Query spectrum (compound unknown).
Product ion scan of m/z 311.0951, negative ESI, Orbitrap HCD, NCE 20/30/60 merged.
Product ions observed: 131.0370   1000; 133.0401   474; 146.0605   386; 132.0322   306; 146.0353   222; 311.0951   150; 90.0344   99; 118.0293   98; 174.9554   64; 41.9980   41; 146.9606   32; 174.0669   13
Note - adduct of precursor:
[M-H]-
From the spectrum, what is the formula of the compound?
C16H13FN4O2
Which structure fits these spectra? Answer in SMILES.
CC(C(=O)Nc1ccc(F)cc1)n1nnc2ccccc2c1=O
